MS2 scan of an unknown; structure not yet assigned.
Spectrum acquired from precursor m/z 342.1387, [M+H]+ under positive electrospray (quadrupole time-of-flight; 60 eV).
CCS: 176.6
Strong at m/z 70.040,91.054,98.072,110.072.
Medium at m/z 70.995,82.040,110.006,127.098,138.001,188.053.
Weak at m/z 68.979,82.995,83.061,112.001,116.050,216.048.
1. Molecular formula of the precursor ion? C17H20N5OS+
2. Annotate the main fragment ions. 98.072 C4H8N3+; 91.054 C7H7+; 70.040 C2H4N3+
3. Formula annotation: C17H19N5OS
4. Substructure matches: amide, benzene ring, thiazole
5. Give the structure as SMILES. CCn1cnnc1CNC(=O)Cc1csc(Cc2ccccc2)n1
6. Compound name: 2-(2-benzyl-1,3-thiazol-4-yl)-N-[(4-ethyl-4H-1,2,4-triazol-3-yl)methyl]acetamide
